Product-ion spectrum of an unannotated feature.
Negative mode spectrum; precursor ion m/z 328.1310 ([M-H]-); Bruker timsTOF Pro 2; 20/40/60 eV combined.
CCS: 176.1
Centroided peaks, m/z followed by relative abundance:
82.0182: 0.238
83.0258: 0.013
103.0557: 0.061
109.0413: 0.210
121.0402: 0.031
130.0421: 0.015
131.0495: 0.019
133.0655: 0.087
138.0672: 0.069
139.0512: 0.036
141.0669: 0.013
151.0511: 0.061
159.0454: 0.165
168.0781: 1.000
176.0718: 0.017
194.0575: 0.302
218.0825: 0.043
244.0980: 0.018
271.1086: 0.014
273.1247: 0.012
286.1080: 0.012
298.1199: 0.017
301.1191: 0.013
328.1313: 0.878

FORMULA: C17H19N3O4
SMILES: O=C(Cc1ccc2c(c1)COC2)NC1COCC1Oc1cn[nH]c1
NAME: 2-(1,3-dihydro-2-benzofuran-5-yl)-N-[(3S,4S)-4-(1H-pyrazol-4-yloxy)oxolan-3-yl]acetamide
